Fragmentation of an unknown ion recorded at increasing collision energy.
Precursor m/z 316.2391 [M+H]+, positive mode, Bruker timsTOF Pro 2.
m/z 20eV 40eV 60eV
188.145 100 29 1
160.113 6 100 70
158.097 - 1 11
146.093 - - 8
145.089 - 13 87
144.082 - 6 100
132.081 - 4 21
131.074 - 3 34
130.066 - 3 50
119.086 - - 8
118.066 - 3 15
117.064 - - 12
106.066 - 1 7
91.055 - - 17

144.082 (C10H10N+) becomes the base peak at high energy, while 188.145 (C13H18N+) holds that role at low energy.
{"fragments": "188.145 C13H18N+, 160.113 C11H14N+, 158.097 C11H12N+, 145.089 C10H11N+, 144.082 C10H10N+, 132.081 C9H10N+, 131.074 C9H9N+, 130.066 C9H8N+", "formula": "C19H29N3O", "smiles": "CC(Nc1ccccc1CN1CCCC(C(N)=O)C1)C1CCC1"}
